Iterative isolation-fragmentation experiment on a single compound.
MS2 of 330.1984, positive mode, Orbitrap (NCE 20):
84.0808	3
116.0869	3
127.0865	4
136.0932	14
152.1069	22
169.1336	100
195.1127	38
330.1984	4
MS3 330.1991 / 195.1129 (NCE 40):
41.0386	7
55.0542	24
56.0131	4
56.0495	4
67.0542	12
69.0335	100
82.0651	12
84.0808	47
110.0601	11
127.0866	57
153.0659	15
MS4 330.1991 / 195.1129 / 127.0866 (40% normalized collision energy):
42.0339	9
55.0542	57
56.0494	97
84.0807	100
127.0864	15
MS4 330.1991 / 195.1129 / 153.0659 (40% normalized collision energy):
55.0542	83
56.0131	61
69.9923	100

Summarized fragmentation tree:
C16H26F2N3O2+, minus C6H11F2N gives C10H15N2O2+, minus C4H4O gives C6H11N2O+
C16H26F2N3O2+, minus C6H11F2N gives C10H15N2O2+, minus C3H6 gives C7H9N2O2+
{"adduct": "[M+H]+", "formula": "C16H25F2N3O2", "smiles": "O=C(NC1CCN(C(=O)C2CC2)CC1)NC1CCC(F)(F)CC1"}
